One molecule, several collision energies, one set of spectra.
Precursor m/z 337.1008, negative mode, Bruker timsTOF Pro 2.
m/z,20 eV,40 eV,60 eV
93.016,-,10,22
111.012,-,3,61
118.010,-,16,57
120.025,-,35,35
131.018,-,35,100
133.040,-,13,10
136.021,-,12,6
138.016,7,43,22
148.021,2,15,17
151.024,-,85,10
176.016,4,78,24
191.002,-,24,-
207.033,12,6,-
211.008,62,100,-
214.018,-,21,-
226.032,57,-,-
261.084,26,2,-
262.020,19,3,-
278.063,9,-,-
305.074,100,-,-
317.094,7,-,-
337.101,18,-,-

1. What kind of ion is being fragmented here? [M-H]-
2. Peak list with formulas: 305.074 C15H11F2N2O3-, 262.020 C12H4F2N2O3-, 261.084 C14H11F2N2O-, 226.032 C10H6F2NO3-, 214.018 C11H3FN2O2-, 207.033 C10H6FNO3-, 191.002 C9H2FNO3-, 176.016 C9H3FNO2-
3. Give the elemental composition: C16H16F2N2O4
4. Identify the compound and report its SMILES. COC(=O)C(NC(=O)c1cc(C(C)C)no1)c1ccc(F)cc1F
5. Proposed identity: methyl 2-(2,4-difluorophenyl)-2-{[3-(propan-2-yl)-1,2-oxazol-5-yl]formamido}acetate
